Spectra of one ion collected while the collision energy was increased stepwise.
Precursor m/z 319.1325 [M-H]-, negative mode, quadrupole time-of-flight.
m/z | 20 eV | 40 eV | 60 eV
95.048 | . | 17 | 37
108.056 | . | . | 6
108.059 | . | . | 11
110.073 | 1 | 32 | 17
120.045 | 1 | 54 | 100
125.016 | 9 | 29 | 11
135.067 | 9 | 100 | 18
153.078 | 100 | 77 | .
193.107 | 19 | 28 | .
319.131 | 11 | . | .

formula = C16H21ClN4O
smiles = CCC(Cc1ccc(Cl)cc1)NC(=O)c1c(C)nn(C)c1N
